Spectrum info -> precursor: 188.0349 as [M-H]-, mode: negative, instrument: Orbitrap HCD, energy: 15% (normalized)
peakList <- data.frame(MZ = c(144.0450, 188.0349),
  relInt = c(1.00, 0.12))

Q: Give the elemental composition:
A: C10H7NO3
Q: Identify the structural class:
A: Organoheterocyclic compounds > Isoquinolines and derivatives
Q: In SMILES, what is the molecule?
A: O=C(O)c1cc2ccccc2c(=O)[nH]1
